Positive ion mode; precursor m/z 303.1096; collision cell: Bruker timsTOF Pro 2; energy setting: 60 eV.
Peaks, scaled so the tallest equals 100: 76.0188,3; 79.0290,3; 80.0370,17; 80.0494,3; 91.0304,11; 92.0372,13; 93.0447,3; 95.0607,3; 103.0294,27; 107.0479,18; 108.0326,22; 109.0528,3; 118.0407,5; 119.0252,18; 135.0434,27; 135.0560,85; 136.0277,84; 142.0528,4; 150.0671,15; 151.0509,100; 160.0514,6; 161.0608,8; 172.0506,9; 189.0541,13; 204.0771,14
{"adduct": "[M+H]+", "neutral_mass": "302.1015", "precursor_ion": "C14H15N4O4+", "formula": "C14H14N4O4", "rdbe": "10", "smiles": "COc1ccc(-c2noc(CCN3C(=O)CCC3=O)n2)cn1"}
